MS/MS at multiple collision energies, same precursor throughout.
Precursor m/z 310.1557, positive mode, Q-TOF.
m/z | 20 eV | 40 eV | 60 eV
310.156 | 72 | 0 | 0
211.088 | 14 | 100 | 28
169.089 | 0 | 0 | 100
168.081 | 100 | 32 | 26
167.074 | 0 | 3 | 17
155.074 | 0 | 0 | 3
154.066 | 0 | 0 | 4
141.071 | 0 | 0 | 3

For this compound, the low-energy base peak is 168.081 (C12H10N+) and the high-energy base peak is 169.089 (C12H11N+).
Adduct: [M+H]+
Fragments: 211.088 C13H11N2O+; 169.089 C12H11N+; 168.081 C12H10N+; 167.074 C12H9N+
Formula: C18H19N3O2
Smiles: O=C1NCCCC1C(=O)NCc1ccc(-c2cccnc2)cc1
